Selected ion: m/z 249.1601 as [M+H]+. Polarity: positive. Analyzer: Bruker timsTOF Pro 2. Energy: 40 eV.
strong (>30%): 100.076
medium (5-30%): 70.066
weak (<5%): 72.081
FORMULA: C14H20N2O2
FRAGMENTS: 100.076 C5H10NO+; 72.081 C4H10N+; 70.066 C4H8N+
SMILES: Cc1ccc(C)c(NC(=O)CN2CCOCC2)c1
